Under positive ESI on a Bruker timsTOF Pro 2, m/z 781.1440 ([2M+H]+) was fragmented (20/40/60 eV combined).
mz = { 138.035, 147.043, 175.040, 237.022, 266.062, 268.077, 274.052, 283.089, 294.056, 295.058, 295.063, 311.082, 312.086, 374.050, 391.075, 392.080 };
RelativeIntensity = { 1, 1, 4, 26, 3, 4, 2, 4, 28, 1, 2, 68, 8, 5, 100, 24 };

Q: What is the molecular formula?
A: C18H15FN2O5S
Q: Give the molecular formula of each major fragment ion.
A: 311.082 C17H12FN2O3+
Q: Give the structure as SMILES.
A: CS(=O)(=O)Cc1c(C(=O)Nc2ccc(F)c(C(N)=O)c2)oc2ccccc12
